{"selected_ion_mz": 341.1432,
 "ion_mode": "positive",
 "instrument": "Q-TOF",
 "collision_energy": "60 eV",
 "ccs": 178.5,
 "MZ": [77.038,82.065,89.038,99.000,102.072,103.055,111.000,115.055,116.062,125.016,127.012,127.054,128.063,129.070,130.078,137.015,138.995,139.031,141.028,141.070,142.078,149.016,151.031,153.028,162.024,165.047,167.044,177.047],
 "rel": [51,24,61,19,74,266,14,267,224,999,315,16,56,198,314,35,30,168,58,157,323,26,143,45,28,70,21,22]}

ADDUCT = [M+H]+
FRAGMENTS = 142.078 C11H10+; 130.078 C10H10+; 125.016 C7H6Cl+
DIAGNOSTIC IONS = 125.016 = chlorobenzyl
FORMULA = C17H22ClFN2O2
RDBE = 7
SMILES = O=C(NCC1CC(F)CN1)C1(c2ccccc2Cl)CCOCC1
